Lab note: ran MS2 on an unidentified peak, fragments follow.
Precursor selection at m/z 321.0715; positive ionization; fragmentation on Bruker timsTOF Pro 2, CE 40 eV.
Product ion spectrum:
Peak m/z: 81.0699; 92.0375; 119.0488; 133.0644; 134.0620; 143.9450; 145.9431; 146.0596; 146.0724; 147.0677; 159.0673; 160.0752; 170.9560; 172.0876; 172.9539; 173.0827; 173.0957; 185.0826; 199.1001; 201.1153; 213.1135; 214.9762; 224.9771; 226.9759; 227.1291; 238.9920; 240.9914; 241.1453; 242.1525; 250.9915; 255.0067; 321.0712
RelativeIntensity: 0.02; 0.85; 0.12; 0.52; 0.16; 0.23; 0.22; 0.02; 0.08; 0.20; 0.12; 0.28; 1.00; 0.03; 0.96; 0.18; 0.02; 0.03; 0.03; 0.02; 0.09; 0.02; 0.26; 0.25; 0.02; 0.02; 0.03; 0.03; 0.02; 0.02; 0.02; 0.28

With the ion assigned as [M+H]+, the free molecule has mass 321.0715 - 1.0073 = 320.0642.
Elemental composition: C14H17BrN4, +1.8 ppm, RDBE 8.
Explained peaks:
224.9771 C7H6BrN4+, loss of C7H12
213.1135 C12H13N4+, loss of C2H5Br
199.1001 C11H11N4+, loss of C3H7Br
173.0827 C9H9N4+, loss of C5H9Br
160.0752 C8H8N4+, loss of C6H10Br
159.0673 C8H7N4+, loss of C6H11Br
147.0677 C7H7N4+, loss of C7H11Br
119.0488 C6H5N3+, loss of C8H13BrN
Substructures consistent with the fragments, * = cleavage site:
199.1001 *c1ccc2nnc(N3CCC(*)CC3)n2c1
119.0488 *c1ccc2nnc(*)n2c1
The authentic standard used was 1-{6-bromo-[1,2,4]triazolo[4,3-a]pyridin-3-yl}-4-cyclopropylpiperidine, C14H17BrN4, SMILES Brc1ccc2nnc(N3CCC(C4CC4)CC3)n2c1.
